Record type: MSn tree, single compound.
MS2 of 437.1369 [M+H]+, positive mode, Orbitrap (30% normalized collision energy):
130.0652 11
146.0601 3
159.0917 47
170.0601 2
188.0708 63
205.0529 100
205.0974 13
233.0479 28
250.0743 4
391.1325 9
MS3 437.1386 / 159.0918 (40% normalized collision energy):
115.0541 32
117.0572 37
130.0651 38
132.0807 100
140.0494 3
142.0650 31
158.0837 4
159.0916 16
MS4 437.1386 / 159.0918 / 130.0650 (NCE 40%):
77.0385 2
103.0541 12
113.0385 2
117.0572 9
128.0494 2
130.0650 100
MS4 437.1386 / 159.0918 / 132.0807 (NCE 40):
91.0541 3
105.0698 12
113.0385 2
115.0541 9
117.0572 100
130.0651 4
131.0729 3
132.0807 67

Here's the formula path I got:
C23H22ClN4O3+, minus C13H11ClN2O3 gives C10H11N2+, minus CH3N gives C9H8N+
C23H22ClN4O3+, minus C13H11ClN2O3 gives C10H11N2+, minus CHN gives C9H10N+
1. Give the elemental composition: C23H21ClN4O3
2. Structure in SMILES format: Cc1[nH]nc(-c2ccc(Cl)cc2)c1CC(=O)NC(Cc1c[nH]c2ccccc12)C(=O)O
